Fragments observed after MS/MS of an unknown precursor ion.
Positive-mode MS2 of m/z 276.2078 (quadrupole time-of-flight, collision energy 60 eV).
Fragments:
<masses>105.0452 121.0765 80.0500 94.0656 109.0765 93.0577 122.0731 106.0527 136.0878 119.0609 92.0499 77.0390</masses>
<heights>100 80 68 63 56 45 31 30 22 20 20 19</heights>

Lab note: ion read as [M+H]+, so M = 276.2078 - 1.0073 = 275.2005 Da.
Filtering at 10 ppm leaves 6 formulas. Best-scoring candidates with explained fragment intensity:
C13H26FN3O2 -1.4 ppm, 6%
C16H25N3O +2.8 ppm, 100%
C14H30NO2P -3.2 ppm, 6%
C9H22FN9 +8.4 ppm, 47%
Preferred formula C16H25N3O -- +2.8 ppm, RDBE 6, strongest fragment support.
Peak-by-peak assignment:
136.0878 C7H10N3+, loss of C9H16O
122.0731 C6H8N3+, loss of C10H18O
121.0765 C7H9N2+, loss of C9H17NO
109.0765 C6H9N2+, loss of C10H17NO
106.0527 C6H6N2+, loss of C10H20NO
105.0452 C6H5N2+, loss of C10H21NO
94.0656 C6H8N+, loss of C10H18N2O
93.0577 C6H7N+, loss of C10H19N2O
80.0500 C5H6N+, loss of C11H20N2O
Portions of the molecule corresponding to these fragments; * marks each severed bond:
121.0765 *c1c(C2CCC2)cnn1*
The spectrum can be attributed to N-[(4-cyclobutyl-1-methyl-1H-pyrazol-5-yl)methyl]-2,4-dimethylpent-4-enamide, C16H25N3O, C=C(C)CC(C)C(=O)NCc1c(C2CCC2)cnn1C.
Stereo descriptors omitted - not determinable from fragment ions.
